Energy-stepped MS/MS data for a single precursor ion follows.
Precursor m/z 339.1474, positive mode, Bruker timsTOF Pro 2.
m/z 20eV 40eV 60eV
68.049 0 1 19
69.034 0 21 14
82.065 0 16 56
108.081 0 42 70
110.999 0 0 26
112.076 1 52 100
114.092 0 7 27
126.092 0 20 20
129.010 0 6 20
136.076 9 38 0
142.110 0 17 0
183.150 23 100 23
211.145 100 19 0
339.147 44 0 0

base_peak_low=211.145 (C11H19N2O2+); base_peak_high=112.076 (C6H10NO+)
Adduct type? [M+H]+. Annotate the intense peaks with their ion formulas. 211.145 C11H19N2O2+; 183.150 C10H19N2O+; 142.110 C7H14N2O+; 136.076 C8H10NO+; 129.010 C6H6ClO+; 126.092 C7H12NO+; 114.092 C6H12NO+; 112.076 C6H10NO+. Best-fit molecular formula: C17H23ClN2O3. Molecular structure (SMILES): C1C2OCCN(C)C2CN1C(=O)C(C)(C)Oc1ccc(Cl)cc1.
